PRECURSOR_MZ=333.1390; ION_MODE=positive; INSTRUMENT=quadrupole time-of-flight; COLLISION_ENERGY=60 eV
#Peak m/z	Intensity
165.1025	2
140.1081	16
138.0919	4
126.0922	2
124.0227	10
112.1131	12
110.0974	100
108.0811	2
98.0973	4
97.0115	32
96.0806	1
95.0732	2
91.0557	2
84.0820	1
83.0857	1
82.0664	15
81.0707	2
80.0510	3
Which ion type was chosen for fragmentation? [M+H]+. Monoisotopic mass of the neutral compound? 332.1307. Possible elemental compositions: C13H21FN4O3S (-0.3 ppm), C16H20N4O2S (+3.1 ppm), C12H20N4O7 (-4.4 ppm); 64 CHNOPSFCl formulas within 10 ppm. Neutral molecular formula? C16H20N4O2S. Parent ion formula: C16H21N4O2S+. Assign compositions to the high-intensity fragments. 140.1081 C8H14NO+, 110.0974 C7H12N+, 82.0664 C5H8N+. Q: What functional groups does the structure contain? tertiary amine, piperidine, morpholine, thiazole. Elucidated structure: c1nc(C2CC2)c(-c2nc(C3CN4CCCCC4CO3)no2)s1.
